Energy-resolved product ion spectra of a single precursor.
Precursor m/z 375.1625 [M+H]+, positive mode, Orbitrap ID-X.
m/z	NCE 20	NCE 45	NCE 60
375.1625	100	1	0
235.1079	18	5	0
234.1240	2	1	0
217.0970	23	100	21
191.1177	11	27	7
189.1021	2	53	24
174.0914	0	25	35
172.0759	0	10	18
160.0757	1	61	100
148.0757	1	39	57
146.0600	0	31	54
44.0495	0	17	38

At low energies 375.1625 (C19H21F2N4O2+) dominates the spectrum; 160.0757 (C10H10NO+) does so at high energies.
formula: C19H20F2N4O2
smiles: CC(NC(=O)N1CC2CC(C1)c1cccc(=O)n1C2)c1c(F)cncc1F
